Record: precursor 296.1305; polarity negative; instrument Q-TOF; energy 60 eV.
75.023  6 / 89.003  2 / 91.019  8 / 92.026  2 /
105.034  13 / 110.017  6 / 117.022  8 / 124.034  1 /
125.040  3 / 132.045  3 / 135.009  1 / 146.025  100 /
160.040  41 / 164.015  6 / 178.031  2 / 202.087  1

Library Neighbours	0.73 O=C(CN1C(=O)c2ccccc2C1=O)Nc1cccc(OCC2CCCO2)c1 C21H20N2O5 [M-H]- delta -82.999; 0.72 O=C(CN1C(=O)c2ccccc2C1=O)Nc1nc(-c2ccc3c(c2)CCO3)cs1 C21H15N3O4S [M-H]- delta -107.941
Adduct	[M-H]-
Formula	C15H20FNO4
Smiles	COc1ccc(C(=O)N(CC(=O)O)CC(C)(C)C)c(F)c1
Name	2-[N-(2,2-dimethylpropyl)-1-(2-fluoro-4-methoxyphenyl)formamido]acetic acid
